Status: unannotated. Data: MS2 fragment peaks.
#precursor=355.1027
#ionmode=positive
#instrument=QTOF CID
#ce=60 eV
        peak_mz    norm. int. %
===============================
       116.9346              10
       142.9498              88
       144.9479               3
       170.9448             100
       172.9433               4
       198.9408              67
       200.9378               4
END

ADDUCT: [M+H]+
FRAGMENTS: 198.9408 C7H4BrO2+, 170.9448 C6H4BrO+, 142.9498 C5H4Br+
FORMULA: C16H23BrN2O2
GROUPS: amide; primary amine; benzene ring; piperidine; aryl bromide
SMILES: CC(C)Oc1cc(Br)cc(C(=O)N2CCC(N)CC2C)c1
